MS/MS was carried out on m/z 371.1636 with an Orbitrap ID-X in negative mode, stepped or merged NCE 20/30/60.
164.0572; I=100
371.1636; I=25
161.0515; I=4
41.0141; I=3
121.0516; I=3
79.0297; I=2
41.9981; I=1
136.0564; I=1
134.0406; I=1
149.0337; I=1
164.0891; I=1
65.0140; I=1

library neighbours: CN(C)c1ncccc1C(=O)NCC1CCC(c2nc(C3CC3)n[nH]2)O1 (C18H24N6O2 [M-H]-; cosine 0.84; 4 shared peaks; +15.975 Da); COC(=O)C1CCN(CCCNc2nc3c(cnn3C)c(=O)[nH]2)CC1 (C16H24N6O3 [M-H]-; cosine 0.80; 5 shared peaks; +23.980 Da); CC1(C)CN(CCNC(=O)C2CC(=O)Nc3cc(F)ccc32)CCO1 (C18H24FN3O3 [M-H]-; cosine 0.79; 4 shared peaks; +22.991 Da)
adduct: [M-H]-
candidate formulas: C18H21FN6O2 (-0.3 ppm), C12H29ClN6O3S (-0.4 ppm), C17H25FN2O6 (+3.3 ppm); 41 CHNOPSFCl formulas within 5 ppm
formula: C18H21FN6O2
fragments: 164.0572 C6H6N5O-
smiles: Cn1ncc2c(=O)[nH]c(NCC(c3ccc(F)cc3)N3CCOCC3)nc21
